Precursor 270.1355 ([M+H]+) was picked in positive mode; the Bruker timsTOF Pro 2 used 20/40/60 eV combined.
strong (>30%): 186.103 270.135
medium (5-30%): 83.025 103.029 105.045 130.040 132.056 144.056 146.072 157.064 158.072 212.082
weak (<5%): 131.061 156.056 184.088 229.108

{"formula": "C14H15N5O", "smiles": "Cc1noc(C2CCCN(c3ccc(C#N)nc3)C2)n1"}
